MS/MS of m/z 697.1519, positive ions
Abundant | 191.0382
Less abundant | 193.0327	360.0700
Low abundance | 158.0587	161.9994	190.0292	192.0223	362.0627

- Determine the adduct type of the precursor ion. [2M+Na]+
- exact_mass_neutral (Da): 337.0806
- From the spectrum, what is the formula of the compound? C16H19NO3S2
- Formula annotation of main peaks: 360.0700 C16H19NNaO3S2+; 192.0223 C8H9NaO2S+
- In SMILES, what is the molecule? CCOc1ccc(S(=O)CC(=O)NCc2ccc(C)s2)cc1
- Which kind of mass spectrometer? Bruker timsTOF Pro 2
- Collision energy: 60 eV
- CCS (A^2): 262.6
